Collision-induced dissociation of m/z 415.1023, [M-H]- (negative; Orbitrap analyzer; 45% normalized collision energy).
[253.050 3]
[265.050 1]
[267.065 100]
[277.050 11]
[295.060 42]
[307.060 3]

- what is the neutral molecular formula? C21H20O9
- Class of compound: Isoflavonoids / Isoflavonoid C-glycosides
- Identify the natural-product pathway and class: Shikimates and Phenylpropanoids; Isoflavonoids
- Annotated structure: O=c1c(-c2ccc(O)cc2)coc2c(C3OC(CO)C(O)C(O)C3O)c(O)ccc12
- Compound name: Puerarin
- Anyone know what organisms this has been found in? Pueraria montana, Pueraria tuberosa, Pueraria edulis and 1 more
